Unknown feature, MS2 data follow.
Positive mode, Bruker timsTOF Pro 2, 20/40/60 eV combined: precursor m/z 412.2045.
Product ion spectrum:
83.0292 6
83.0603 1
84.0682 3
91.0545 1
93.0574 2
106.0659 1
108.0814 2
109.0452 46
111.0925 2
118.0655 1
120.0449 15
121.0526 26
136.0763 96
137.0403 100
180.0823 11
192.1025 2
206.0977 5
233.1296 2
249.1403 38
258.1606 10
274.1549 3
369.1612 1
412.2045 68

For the [M+H]+ case the neutral comes to 412.2045 - 1.0073 = 411.1972 Da.
Of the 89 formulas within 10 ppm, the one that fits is C23H26FN3O3 (+3.4 ppm, RDBE 12).
Subformula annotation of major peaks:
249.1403 C14H18FN2O+, loss of C9H9NO2
137.0403 C8H6FO+, loss of C15H21N3O2
121.0526 C7H7NO+, loss of C16H20FN2O2
120.0449 C7H6NO+, loss of C16H21FN2O2
109.0452 C7H6F+, loss of C16H21N3O3; fluorobenzyl
Fragment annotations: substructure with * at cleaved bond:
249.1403 *CC(*)N1CCN(C(=O)c2ccc(C)c(F)c2)CC1
137.0403 *C(=O)c1ccc(C)c(F)c1
121.0526 *N(*)c1ccccc1OC
120.0449 *N(*)c1ccccc1OC
Correct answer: COc1ccccc1N1CCC(N2CCN(C(=O)c3ccc(C)c(F)c3)CC2)C1=O with formula C23H26FN3O3
